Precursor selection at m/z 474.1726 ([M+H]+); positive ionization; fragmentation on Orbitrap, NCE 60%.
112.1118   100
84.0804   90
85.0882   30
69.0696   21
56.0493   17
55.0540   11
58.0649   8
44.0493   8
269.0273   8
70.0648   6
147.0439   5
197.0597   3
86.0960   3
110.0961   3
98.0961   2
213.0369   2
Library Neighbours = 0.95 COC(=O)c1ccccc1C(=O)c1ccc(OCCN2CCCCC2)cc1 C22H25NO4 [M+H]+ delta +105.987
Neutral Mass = 473.1661
Formula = C28H27NO4S
Fragments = 112.1118 C7H14N+, 85.0882 C5H11N+, 84.0804 C5H10N+, 69.0696 C5H9+, 58.0649 C3H8N+, 56.0493 C3H6N+, 55.0540 C4H7+, 44.0493 C2H6N+
Class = Organic oxygen compounds > Organooxygen compounds > Carbonyl compounds
Name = raloxifene
Smiles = O=C(c1ccc(OCCN2CCCCC2)cc1)c1c(-c2ccc(O)cc2)sc2cc(O)ccc12
